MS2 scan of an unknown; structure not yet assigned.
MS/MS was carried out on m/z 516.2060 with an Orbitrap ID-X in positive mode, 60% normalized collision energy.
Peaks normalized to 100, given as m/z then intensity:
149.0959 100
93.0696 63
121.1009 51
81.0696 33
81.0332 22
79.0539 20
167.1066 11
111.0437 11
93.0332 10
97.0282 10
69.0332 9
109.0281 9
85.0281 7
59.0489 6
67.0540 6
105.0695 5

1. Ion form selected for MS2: [M+NH4]+
2. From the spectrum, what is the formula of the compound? C23H30O12
3. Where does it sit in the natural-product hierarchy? Shikimates and Phenylpropanoids / Phenolic acids (C6-C1) / Gallotannins
4. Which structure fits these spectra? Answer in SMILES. c1(C(=O)O)cc(O)c(OC2OC(COC(=O)C3=CCC(C(C)(C)O)CC3)C(O)C(O)C2O)c(O)c1
5. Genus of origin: Eucalyptus
